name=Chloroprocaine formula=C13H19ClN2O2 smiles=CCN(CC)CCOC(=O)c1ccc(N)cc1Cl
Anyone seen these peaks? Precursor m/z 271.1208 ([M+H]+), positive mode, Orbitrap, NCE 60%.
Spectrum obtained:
<pre>
44.0493 <0.23>
72.0804 <0.24>
90.0334 <0.06>
98.9992 <0.07>
100.1117 <0.26>
126.0101 <0.14>
144.0207 <0.09>
154.0050 <1.00>
198.0314 <0.03>
</pre>
